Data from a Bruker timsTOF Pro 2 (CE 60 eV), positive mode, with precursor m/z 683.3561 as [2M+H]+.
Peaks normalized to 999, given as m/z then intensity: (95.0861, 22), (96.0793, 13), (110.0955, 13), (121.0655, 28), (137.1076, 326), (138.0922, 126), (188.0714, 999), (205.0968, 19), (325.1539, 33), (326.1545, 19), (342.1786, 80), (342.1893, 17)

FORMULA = C19H23N3O3
GROUPS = amide, lactam, benzene ring
SMILES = CC1(C)C(=O)Nc2cc(C(=O)NC3CCC(=O)NC3C3CC3)ccc21
